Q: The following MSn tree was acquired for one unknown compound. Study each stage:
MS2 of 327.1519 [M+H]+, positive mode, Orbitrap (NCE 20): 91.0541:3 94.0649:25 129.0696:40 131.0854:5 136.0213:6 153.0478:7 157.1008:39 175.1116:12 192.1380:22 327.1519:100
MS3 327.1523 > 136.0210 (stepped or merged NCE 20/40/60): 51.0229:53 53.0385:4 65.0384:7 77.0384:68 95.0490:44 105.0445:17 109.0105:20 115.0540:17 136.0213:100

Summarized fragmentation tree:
C19H23N2OS+ -(C12H17NO)-> C7H6NS+
MolecularFormula: C19H22N2OS
Best-matching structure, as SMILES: C(NC(=S)Nc1ccccc1)C1(c2ccccc2)CCOCC1
